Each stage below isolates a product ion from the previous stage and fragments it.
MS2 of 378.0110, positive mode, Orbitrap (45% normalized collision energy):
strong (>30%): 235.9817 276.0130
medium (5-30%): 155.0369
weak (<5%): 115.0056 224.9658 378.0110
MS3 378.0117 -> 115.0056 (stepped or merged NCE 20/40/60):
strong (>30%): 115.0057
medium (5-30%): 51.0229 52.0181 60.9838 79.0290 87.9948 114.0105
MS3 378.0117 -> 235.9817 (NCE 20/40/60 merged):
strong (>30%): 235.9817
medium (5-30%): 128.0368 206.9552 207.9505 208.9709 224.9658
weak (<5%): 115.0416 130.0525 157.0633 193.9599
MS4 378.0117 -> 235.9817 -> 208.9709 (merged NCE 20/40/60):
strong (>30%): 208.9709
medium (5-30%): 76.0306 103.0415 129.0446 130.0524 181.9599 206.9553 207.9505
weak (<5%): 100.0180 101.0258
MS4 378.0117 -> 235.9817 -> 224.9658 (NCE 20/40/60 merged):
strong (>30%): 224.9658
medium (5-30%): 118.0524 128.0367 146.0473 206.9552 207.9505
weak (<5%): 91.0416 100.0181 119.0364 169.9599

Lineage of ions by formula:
C15H14BrClN5+ -(C11H10BrN3)-> C4H4ClN2+
C15H14BrClN5+ -(C6H7ClN2)-> C9H7BrN3+ -(CHN)-> C8H6BrN2+
Adduct: [M+H]+
Formula: C15H13BrClN5
Smiles: Clc1cnn(CC2CN(c3ncc4cc(Br)ccc4n3)C2)c1
